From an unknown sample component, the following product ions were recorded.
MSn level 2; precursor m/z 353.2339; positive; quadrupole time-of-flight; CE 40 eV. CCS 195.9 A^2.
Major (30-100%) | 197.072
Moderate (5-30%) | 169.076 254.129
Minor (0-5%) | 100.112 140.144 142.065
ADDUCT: [M+H]+
FORMULA: C21H28N4O
GROUPS: amide, tertiary amine, benzene ring, piperidine, pyrimidine
SMILES: Cc1nc(-c2ccccc2)ncc1C(=O)NCC(C)N1CCC(C)CC1
